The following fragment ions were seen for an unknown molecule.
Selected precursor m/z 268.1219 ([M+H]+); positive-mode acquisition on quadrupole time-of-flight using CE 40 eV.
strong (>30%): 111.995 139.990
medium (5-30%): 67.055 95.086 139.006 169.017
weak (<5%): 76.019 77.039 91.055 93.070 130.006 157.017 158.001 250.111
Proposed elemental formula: C13H18ClN3O. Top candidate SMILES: NCC(NC(=O)c1ccc(Cl)cn1)C1CCCC1.
